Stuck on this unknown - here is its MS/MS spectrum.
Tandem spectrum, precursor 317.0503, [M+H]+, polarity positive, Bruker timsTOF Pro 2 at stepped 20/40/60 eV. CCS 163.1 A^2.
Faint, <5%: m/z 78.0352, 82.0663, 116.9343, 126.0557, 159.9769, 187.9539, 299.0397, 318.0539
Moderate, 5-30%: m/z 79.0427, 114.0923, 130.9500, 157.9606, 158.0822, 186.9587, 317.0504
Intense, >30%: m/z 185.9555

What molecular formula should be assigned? C12H17BrN2O3
Candidate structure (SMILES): COC1CC(CO)N(C(=O)c2cc(Br)cn2C)C1
